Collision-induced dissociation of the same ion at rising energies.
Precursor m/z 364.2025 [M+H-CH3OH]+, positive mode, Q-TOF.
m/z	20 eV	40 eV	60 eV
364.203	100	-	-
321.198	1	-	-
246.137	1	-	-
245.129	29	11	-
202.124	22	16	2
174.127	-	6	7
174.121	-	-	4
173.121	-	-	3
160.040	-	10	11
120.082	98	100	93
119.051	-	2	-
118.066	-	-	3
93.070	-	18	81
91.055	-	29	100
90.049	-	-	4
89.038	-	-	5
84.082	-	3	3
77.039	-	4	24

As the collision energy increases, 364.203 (C22H26N3O2+) gives way to 91.055 (C7H7+) as the dominant ion.
{"fragments": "245.129 C14H17N2O2+, 202.124 C13H16NO+, 160.040 C9H6NO2+, 120.082 C8H10N+, 93.070 C7H9+, 91.055 C7H7+, 77.039 C6H5+", "formula": "C23H29N3O3", "smiles": "COCc1ccccc1CNC(=O)NCc1ccc(C(=O)N2CCCCC2)cc1"}
